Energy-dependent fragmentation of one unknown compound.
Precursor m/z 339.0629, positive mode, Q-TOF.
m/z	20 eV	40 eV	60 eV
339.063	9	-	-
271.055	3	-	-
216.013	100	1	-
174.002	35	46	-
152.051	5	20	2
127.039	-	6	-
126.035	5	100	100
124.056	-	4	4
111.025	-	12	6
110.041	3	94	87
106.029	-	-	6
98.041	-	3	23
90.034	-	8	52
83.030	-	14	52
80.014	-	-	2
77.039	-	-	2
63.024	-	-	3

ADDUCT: [M+H]+
FORMULA: C12H13F3N2O4S
SMILES: CC(=O)Nc1ccc(S(=O)(=O)N2CC(OC(F)F)C2)cc1F
